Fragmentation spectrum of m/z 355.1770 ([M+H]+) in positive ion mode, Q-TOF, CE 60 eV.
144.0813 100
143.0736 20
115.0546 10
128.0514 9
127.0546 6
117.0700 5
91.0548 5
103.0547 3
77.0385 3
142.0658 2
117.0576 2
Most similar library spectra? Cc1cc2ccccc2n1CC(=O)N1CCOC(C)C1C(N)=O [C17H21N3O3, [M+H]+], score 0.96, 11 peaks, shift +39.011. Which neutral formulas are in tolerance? C18H30Cl2F2 (+1.3 ppm), C19H22N4O3 (+1.5 ppm), C11H23F5N4O3 (+2.0 ppm), C14H23ClN8O (+3.9 ppm), C14H31ClN4S2 (+5.2 ppm); 54 CHNOPSFCl formulas within 10 ppm. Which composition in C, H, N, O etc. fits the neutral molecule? C19H22N4O3. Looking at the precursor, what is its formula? C19H23N4O3+. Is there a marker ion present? 77.0385 = phenyl. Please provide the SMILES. COC1CC(c2nnc(C)o2)N(C(=O)Cn2cc(C)c3ccccc32)C1.
